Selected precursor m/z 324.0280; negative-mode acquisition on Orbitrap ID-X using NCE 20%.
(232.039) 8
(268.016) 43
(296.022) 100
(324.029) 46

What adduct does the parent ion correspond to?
[M-H]-
Possible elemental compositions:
C11H14F2NO4PS (+1.1 ppm), C13H4FN7O3 (-2.1 ppm), C21H8FNS (-2.7 ppm), C13H7ClF3N5 (+3.3 ppm); 47 CHNOPSFCl formulas within 5 ppm
What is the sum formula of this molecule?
C13H7ClF3N5
What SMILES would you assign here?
FC(F)(F)c1cc(-c2cncc(-c3nn[nH]n3)c2)ccc1Cl
